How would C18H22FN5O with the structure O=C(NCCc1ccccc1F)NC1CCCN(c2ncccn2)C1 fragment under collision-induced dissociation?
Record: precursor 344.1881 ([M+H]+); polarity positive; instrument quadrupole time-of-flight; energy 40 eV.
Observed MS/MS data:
**MID (5-30%)** 108.0566; 123.0612; 134.0720; 205.1092
**HIGH (30-100%)** 162.1035
Ion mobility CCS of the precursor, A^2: 175.5
